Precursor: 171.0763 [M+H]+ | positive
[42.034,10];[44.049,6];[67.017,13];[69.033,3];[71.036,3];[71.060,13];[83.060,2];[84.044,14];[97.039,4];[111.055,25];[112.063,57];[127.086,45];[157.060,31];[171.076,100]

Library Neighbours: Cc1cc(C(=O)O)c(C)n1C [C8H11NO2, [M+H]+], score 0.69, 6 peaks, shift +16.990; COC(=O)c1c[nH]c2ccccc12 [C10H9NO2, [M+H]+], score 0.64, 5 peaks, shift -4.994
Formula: C7H10N2O3
Fragments: 157.060 C6H9N2O3+; 127.086 C6H11N2O+; 112.063 C5H8N2O+
Neutral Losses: CO2 (carbon dioxide) to 127.086
Smiles: COc1c(C(=O)O)c(C)nn1C
Name: 5-methoxy-1,3-dimethyl-1H-pyrazole-4-carboxylic acid
Instrument: Orbitrap ID-X
Collision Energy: stepped or merged NCE 20/30/60
